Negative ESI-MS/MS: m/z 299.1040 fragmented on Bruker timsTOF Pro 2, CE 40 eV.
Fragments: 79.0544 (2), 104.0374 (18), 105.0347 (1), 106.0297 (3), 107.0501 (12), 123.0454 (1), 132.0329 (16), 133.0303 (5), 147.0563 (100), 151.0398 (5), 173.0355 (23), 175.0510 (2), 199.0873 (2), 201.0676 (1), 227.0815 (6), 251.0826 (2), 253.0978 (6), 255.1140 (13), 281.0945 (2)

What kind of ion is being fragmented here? [M-H]-
Which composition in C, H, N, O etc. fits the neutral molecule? C16H16N2O4
SMILES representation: Cc1nc2cc(NC(=O)C3CC=CCC3C(=O)O)ccc2o1
Any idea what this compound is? 6-[(2-methyl-1,3-benzoxazol-5-yl)carbamoyl]cyclohex-3-ene-1-carboxylic acid
